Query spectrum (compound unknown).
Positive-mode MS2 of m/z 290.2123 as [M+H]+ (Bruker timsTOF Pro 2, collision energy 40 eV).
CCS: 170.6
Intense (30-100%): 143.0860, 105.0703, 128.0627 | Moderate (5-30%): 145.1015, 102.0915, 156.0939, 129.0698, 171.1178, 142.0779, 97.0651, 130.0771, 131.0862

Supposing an [M+H]+ ion, M works out to 290.2123 - 1.0073 = 289.2050 Da.
Searched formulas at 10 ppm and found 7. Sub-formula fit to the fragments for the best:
C15H28FNO3 -1.0 ppm, 9%
C18H27NO2 +2.9 ppm, 97%
C11H24FN7O +8.3 ppm, 35%
C13H25F2N5 -9.6 ppm, 21%
Scoring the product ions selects C18H27NO2 (mass error +2.9 ppm, RDBE 6).
Top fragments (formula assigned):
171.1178 C13H15+, loss of C5H13NO2
156.0939 C12H12+, loss of C6H16NO2
145.1015 C11H13+, loss of C7H15NO2
143.0860 C11H11+, loss of C7H17NO2
142.0779 C11H10+, loss of C7H18NO2
129.0698 C10H9+, loss of C8H19NO2
128.0627 C10H8+, loss of C8H20NO2
105.0703 C8H9+, loss of C10H19NO2
102.0915 C5H12NO+, loss of C13H16O
Taken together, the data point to Cc1ccccc1C1(CNC(=O)CC(C)C)CCOCC1 (C18H27NO2).
